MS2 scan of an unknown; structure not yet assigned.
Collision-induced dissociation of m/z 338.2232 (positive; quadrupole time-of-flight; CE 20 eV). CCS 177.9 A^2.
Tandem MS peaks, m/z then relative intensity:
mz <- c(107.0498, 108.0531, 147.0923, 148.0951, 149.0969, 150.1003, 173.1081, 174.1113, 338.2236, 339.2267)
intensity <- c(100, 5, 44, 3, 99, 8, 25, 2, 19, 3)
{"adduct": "[M+H]+", "formula": "C21H27N3O", "rdbe": "10", "groups": "secondary amine; benzene ring; imidazole", "name": "[1-(1-ethyl-1H-1,3-benzodiazol-2-yl)ethyl]({[4-(propan-2-yloxy)phenyl]methyl})amine", "smiles": "CCn1c(C(C)NCc2ccc(OC(C)C)cc2)nc2ccccc21"}
